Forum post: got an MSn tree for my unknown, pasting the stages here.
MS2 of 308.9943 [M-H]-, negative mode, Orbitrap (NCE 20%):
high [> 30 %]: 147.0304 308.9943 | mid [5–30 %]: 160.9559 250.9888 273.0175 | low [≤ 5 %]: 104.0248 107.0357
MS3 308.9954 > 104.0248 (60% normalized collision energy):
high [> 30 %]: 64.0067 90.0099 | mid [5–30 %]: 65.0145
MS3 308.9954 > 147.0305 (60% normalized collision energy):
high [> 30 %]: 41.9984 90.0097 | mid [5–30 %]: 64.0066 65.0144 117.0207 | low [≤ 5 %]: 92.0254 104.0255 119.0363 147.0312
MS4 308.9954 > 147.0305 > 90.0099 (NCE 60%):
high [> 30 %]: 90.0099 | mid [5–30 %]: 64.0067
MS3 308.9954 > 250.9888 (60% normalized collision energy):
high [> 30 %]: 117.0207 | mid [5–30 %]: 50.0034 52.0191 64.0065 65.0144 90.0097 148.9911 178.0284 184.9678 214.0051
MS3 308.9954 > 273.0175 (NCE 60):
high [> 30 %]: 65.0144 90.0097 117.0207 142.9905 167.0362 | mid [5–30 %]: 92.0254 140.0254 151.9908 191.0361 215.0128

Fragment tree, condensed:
C12H7Cl2N4O2- -(C7H5Cl2NO2)-> C5H2N3-
C12H7Cl2N4O2- -(C6H4Cl2O)-> C6H3N4O- -(C2H3NO)-> C4N3-
C12H7Cl2N4O2- -(C2H2O2)-> C10H5Cl2N4-
C12H7Cl2N4O2- -(ClH)-> C12H6ClN4O2-
Chemical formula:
C12H8Cl2N4O2
What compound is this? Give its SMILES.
N#Cc1cn[nH]c1NC(=O)COc1ccc(Cl)cc1Cl
